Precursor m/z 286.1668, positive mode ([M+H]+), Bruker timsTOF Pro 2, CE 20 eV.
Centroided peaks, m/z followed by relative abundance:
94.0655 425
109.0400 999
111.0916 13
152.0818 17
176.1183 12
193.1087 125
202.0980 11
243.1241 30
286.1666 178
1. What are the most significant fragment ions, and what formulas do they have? 193.1087 C9H13N4O+; 109.0400 C5H5N2O+; 94.0655 C6H8N+
2. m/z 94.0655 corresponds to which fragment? C6H8N+
3. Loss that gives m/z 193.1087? C6H7N
4. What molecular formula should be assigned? C15H19N5O
5. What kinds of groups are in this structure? amide; tertiary amine; pyridine; piperazine; pyrazole
6. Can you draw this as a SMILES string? n1(C)cc(C(=O)N2CCN(Cc3cccnc3)CC2)cn1
7. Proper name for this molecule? 1-(1-methyl-1H-pyrazole-4-carbonyl)-4-[(pyridin-3-yl)methyl]piperazine
